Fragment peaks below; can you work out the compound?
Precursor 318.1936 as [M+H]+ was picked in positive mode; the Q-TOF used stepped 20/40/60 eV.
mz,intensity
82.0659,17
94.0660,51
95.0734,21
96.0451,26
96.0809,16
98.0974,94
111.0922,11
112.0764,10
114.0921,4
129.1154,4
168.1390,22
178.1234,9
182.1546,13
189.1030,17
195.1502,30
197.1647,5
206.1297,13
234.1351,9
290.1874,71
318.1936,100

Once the [M+H]+ adduct is accounted for, M = 318.1936 - 1.0073 = 317.1863 Da.
formula_candidates=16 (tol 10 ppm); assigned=C16H23N5O2; error=+3.6 ppm; rdbe=8
Fragments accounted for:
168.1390 C10H18NO+, loss of C6H6N4O
98.0974 C6H12N+, loss of C10H12N4O2
96.0451 C5H6NO+, loss of C11H18N4O
95.0734 C6H9N+, loss of C10H15N4O2
94.0660 C6H8N+, loss of C10H16N4O2
Matched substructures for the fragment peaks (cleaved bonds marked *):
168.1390 *C1CCN(C(=O)C(C)(C)C)CC1
98.0974 *CC1CCN(*)CC1
96.0451 *N(*)C(=O)C(C)(C)C
95.0734 *CC1CCN(*)CC1
Solution: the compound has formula C16H23N5O2 and SMILES C1CC(Cn2nnc(-c3ccco3)n2)CCN1C(=O)C(C)(C)C.
